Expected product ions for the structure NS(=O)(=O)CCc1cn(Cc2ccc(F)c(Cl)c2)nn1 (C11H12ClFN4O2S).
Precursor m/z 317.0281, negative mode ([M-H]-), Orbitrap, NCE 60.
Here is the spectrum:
44.9977 / 51; 61.9701 / 899 = NOS-; 63.9620 / 302 = O2S-; 79.9807 / 999 = H2NO2S-
